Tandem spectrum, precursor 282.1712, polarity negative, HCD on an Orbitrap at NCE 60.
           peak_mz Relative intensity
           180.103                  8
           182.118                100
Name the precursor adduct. [M-H]-
Give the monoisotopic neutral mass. 283.1784
Which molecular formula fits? C15H25NO4
Structure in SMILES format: CC(C)(C)OC(=O)N1CCC2(CCC(C(=O)O)CC2)C1
